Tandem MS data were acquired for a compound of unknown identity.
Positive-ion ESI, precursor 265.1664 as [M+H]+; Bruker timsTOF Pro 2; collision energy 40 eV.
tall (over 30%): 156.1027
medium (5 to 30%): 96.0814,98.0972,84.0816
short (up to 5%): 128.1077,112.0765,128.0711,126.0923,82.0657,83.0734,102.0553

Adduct [M+H]+ -> M = 265.1664 - 1.0073 = 264.1591 Da
A 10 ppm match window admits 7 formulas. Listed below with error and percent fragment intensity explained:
C13H20N4O2 +1.9 ppm, 100%
C10H21FN4O3 -2.4 ppm, 100%
C11H25N2O3P -4.4 ppm, 100%
Parsimony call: C13H20N4O2 (+1.9 ppm, RDBE 6) beats C10H21FN4O3, which covers the fragments equally but needs more heteroatom kinds.
Assigned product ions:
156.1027 C8H14NO2+, loss of C5H7N3
128.1077 C7H14NO+, loss of C6H7N3O
98.0972 C6H12N+, loss of C7H9N3O2
96.0814 C6H10N+, loss of C7H11N3O2
84.0816 C5H10N+, loss of C8H11N3O2
Identified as 1-[(2S)-2-[(4-cyclopropyl-1H-1,2,3-triazol-1-yl)methyl]pyrrolidin-1-yl]-2-methoxyethan-1-one (C13H20N4O2); SMILES: COCC(=O)N1CCCC1Cn1cc(C2CC2)nn1
